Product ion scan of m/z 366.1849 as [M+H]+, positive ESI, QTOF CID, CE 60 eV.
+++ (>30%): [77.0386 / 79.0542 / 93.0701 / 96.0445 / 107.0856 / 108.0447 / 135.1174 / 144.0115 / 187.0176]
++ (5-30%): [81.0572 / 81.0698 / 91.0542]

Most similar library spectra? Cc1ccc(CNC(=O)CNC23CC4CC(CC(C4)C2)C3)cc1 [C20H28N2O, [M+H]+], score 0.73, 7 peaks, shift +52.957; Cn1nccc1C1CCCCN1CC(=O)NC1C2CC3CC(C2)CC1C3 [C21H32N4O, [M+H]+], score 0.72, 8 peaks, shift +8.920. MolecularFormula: C18H27N3O3S. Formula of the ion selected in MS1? C18H28N3O3S+. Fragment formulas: 144.0115 C5H6NO2S+, 135.1174 C10H15+, 107.0856 C8H11+, 93.0701 C7H9+, 79.0542 C6H7+. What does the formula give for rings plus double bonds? 7. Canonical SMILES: Cn1cc(S(N)(=O)=O)cc1C(=O)NCCC12CC3CC(CC(C3)C1)C2.
